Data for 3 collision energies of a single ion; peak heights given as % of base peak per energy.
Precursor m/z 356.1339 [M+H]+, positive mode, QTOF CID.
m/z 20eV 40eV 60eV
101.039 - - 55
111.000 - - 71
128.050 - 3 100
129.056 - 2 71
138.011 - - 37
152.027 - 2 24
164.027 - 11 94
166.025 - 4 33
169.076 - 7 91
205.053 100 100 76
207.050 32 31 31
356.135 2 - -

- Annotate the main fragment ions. 205.053 C11H10ClN2+; 169.076 C11H9N2+; 111.000 C6H4Cl+
- Molecular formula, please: C17H20ClF2N3O
- Suggested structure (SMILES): Cc1nn(-c2ccccc2Cl)cc1CN1CCC(O)(C(F)F)CC1
